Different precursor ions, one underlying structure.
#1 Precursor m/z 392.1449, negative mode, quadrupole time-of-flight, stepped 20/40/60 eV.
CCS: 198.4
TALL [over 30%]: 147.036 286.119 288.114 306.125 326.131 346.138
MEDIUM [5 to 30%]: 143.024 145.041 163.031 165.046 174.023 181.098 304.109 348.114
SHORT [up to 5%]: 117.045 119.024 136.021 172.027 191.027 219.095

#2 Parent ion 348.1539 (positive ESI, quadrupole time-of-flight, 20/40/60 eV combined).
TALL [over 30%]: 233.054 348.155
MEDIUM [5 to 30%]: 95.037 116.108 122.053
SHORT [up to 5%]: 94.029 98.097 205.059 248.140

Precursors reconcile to 347.1467 from 392.1449 as [M+HCOO]-; 347.1466 from 348.1539 as [M+H]+.
{"formula": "C15H20F3N3O3", "fragments": "from the [M+HCOO]- precursor, 346.138 C15H19F3N3O3-, 326.131 C15H18F2N3O3-, 306.125 C15H17FN3O3-, 288.114 C15H15FN3O2-, 286.119 C15H16N3O3-", "smiles": "CC1CN(C(=O)NCc2ccncc2OCC(F)(F)F)CC(C)O1"}
